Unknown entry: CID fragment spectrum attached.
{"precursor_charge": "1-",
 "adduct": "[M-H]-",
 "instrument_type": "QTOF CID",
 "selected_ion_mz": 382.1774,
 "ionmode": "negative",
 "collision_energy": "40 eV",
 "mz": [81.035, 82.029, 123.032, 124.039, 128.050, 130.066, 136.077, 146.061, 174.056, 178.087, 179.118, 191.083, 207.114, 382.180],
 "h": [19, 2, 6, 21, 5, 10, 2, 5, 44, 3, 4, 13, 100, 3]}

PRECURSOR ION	C21H24N3O4-
FRAGMENTS	207.114 C11H15N2O2-, 174.056 C10H8NO2-, 124.039 C6H6NO2-
FORMULA	C21H25N3O4
GROUPS	amide; benzene ring; piperidine; furan
SMILES	Cc1ccccc1C(=O)NCC(=O)N1CCC(NC(=O)c2ccoc2C)CC1
